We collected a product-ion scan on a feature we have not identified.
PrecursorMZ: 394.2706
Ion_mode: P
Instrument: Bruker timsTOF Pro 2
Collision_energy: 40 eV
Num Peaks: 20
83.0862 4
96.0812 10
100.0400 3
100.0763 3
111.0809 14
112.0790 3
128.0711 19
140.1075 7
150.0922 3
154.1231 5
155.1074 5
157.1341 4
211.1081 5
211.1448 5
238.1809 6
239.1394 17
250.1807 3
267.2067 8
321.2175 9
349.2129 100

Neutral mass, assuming [M+H]+: 394.2706 - 1.0073 = 393.2633 Da.
formula_candidates=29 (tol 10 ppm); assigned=C21H35N3O4; error=+1.4 ppm; rdbe=6
Fragment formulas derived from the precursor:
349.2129 C19H29N2O4+, loss of dimethylamine or ethylamine (C2H7N)
321.2175 C18H29N2O3+, loss of C3H7NO
267.2067 C15H27N2O2+, loss of C6H9NO2
239.1394 C12H19N2O3+, loss of C9H17NO
238.1809 C14H24NO2+, loss of C7H12N2O2
140.1075 C8H14NO+, loss of C13H22N2O3
128.0711 C6H10NO2+, loss of C15H26N2O2
111.0809 C7H11O+, loss of C14H25N3O3
96.0812 C6H10N+, loss of C15H26N2O4
Annotated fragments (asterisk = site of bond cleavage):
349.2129 *C(=O)CCC(=O)N1CCC2(CC1)CN(C(=O)C1CC1CCC)CCO2
321.2175 *CCC(=O)N1CCC2(CC1)CN(C(=O)C1CC1CCC)CCO2
267.2067 *N1CCC2(CC1)CN(C(=O)C1CC1CCC)CCO2
128.0711 *C(=O)CCC(=O)NCC
Final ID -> CCCC1CC1C(=O)N1CCOC2(CCN(C(=O)CCC(=O)NCC)CC2)C1 | C21H35N3O4
Positional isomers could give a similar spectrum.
